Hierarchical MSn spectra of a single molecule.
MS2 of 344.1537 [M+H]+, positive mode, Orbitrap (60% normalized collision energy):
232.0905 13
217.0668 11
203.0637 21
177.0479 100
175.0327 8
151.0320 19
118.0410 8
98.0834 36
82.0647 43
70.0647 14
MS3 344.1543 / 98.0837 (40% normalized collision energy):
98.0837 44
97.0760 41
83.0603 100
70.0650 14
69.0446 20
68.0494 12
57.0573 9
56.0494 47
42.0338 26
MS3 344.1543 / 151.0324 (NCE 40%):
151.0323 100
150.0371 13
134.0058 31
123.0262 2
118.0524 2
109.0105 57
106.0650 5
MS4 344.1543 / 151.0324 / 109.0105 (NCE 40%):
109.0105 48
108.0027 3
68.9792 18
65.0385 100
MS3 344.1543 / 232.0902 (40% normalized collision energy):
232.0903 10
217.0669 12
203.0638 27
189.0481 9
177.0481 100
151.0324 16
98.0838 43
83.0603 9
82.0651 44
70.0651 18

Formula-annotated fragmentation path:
C17H22N5OS+, minus C12H12N3OS gives C5H10N2+
C17H22N5OS+, minus C10H15N3O gives C7H7N2S+, minus CH2N2 gives C6H5S+
C17H22N5OS+, minus C5H8N2O gives C12H14N3S+
FORMULA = C17H21N5OS
SMILES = n1c(C(C)C)noc1CN1CCN(c2nsc3ccccc23)CC1
